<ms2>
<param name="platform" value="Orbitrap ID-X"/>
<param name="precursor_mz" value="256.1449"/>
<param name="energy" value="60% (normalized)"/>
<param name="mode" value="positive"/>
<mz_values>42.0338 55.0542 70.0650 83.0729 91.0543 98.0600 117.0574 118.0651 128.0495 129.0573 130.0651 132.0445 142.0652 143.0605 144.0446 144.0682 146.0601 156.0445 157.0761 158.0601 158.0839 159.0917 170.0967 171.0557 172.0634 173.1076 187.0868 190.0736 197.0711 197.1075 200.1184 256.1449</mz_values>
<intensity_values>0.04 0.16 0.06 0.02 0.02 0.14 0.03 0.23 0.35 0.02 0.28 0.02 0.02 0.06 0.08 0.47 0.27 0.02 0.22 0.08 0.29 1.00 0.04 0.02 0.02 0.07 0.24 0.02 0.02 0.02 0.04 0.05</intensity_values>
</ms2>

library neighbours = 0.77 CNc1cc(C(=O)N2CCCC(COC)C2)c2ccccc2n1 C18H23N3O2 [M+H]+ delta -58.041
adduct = [M+H]+
formula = C15H17N3O
fragments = 159.0917 C10H11N2+; 158.0839 C10H10N2+; 144.0682 C9H8N2+; 130.0651 C9H8N+; 128.0495 C9H6N+
diagnostic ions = 70.0650 = pyrrolinium (proline/pyrrolidine immonium)
groups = amide; benzene ring; pyridine; pyrrolidine
smiles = CNc1cc(C(=O)N2CCCC2)c2ccccc2n1
